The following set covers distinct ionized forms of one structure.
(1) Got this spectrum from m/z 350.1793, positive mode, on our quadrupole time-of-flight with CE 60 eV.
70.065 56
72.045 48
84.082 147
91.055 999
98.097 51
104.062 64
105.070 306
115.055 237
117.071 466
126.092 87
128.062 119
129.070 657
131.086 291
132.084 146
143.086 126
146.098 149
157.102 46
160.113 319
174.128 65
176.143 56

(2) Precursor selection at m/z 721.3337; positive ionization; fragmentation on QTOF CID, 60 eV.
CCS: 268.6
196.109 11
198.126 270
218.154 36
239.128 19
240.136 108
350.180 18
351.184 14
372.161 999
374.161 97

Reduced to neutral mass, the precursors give 349.1720 from 350.1793 as [M+H]+; 349.1722 from 721.3337 as [2M+Na]+.
Formula: C19H27NO3S
Fragments: from the [M+H]+ precursor, 160.113 C11H14N+, 129.070 C10H9+, 117.071 C9H9+, 105.070 C8H9+, 91.055 C7H7+
Smiles: O=C(CS(=O)(=O)C1CCCC1)N1CCCC(c2ccccc2)CC1
